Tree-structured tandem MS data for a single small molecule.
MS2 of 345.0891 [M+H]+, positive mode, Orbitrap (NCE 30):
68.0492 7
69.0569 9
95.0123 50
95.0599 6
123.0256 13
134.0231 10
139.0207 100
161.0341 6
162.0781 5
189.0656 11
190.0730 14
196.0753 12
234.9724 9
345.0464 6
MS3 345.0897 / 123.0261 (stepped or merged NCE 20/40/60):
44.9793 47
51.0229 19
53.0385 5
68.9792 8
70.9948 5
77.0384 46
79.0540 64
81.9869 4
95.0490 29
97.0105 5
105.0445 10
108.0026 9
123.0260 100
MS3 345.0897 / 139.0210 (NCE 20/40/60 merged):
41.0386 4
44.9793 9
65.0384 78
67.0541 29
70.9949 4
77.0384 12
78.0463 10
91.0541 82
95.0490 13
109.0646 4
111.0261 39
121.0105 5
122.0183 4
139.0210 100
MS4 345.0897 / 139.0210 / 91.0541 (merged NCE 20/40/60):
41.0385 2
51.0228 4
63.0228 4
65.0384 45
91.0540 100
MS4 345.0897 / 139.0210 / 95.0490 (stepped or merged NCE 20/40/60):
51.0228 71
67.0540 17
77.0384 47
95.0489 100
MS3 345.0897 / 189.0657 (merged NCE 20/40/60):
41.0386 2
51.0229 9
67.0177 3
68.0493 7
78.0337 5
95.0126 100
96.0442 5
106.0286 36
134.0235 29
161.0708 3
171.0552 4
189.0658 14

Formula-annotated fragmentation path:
C17H17N2O4S+, minus C10H10N2O3 gives C7H7OS+, minus OS gives C7H7+
C17H17N2O4S+, minus C10H10N2O3 gives C7H7OS+, minus CS gives C6H7O+
C17H17N2O4S+, minus C7H8O2S gives C10H9N2O2+
1. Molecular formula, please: C17H16N2O4S
2. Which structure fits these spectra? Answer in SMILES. Cc1ccc(S(=O)(=O)c2nc(-c3ccco3)oc2NC2CC2)cc1
